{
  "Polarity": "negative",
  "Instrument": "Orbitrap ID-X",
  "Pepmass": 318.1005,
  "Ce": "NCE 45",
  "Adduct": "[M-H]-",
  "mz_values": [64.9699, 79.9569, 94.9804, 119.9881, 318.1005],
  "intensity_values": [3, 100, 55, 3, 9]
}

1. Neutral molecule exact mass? 319.1090
2. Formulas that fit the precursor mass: C8H22ClN5O4S (-1.0 ppm), C13H21NO6S (-3.7 ppm), C9H17F4N5OS (-3.8 ppm), C8H20Cl2FN7O (-4.0 ppm); 28 CHNOPSFCl formulas within 5 ppm
3. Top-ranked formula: C13H21NO6S
4. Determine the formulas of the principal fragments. 94.9804 CH3O3S-; 79.9569 O3S-; 64.9699 HO2S-
5. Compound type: Methoxybenzenes
6. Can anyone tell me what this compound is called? DAOS
7. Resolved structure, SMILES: CCN(CC(O)CS(=O)(=O)O)c1cc(OC)cc(OC)c1
